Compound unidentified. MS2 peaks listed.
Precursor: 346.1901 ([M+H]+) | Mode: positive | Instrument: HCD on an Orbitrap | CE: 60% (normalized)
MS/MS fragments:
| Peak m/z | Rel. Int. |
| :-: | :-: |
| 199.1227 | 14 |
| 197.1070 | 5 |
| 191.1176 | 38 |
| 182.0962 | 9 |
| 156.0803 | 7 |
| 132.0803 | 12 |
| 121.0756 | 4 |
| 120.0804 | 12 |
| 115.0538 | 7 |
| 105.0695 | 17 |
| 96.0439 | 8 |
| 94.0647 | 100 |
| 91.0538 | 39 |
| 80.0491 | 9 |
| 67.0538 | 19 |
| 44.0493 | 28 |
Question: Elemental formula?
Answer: C22H23N3O
Question: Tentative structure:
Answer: Cc1ccc(NC(=O)N2CCn3cccc3C2c2ccccc2)cc1C
